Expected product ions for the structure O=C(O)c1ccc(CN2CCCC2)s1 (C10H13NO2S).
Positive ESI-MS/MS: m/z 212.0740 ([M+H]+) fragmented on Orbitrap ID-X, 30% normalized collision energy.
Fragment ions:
# mz|relative abundance
141.0002|100
97.0103|9
70.0648|5
113.0053|5
